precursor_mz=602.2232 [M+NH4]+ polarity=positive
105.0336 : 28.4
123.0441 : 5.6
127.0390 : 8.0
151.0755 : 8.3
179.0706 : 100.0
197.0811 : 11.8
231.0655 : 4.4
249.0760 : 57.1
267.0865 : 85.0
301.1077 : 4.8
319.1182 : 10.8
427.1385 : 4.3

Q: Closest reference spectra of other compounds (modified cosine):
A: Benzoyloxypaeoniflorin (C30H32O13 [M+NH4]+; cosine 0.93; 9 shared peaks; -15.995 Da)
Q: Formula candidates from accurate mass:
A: C30H32O12 (0.0 ppm), C36H34Cl2O3 (+1.5 ppm), C17H30FN10O10P (+4.4 ppm), C20H32ClF6N6O3P (+4.7 ppm); 370 CHNOPSFCl formulas within 5 ppm
Q: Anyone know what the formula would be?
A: C30H32O12
Q: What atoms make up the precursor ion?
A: C30H36NO12+
Q: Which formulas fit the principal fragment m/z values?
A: 267.0865 C13H15O6+; 249.0760 C13H13O5+; 179.0706 C10H11O3+
Q: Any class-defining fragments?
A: 105.0336 = benzoyl
Q: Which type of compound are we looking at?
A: Lipids and lipid-like molecules > Prenol lipids > Terpene glycosides
Q: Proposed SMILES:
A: CC12CC3(O)OC(O1)C1(COC(=O)c4ccccc4)C3CC21OC1OC(COC(=O)c2ccccc2)C(O)C(O)C1O
Q: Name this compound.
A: Benzoylpaeoniflorin
Q: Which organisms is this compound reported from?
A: Paeonia lactiflora, Paeonia emodi, Paeonia rockii, Paeonia peregrina, among others
Q: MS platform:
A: Orbitrap ID-X
Q: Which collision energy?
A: NCE 20
